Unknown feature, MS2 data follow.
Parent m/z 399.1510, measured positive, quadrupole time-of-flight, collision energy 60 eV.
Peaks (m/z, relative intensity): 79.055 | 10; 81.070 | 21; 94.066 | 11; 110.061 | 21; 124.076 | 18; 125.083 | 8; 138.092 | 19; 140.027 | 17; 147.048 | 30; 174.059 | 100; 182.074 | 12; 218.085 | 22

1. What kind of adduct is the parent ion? [M+H]+
2. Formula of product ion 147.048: C6H11O2S+
3. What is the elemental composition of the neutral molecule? C19H27ClN2O3S
4. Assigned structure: CC1(C)CN(c2ccc(Cl)cc2)CCN1C(=O)CC1CCCS(=O)(=O)C1
